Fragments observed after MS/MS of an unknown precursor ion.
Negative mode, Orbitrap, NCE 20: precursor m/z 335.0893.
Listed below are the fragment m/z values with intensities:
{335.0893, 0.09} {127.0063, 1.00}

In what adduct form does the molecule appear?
[M-H]-
What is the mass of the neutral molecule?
336.0965
What's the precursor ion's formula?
C13H15ClF3N4O-
Best-fit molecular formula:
C13H16ClF3N4O
Calc. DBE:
6
Which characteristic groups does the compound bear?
tertiary amine; urea; pyridine; pyrrolidine; trifluoromethyl; aryl chloride
Proposed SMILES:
O=C(NCC1CCN(CC(F)(F)F)C1)Nc1cncc(Cl)c1
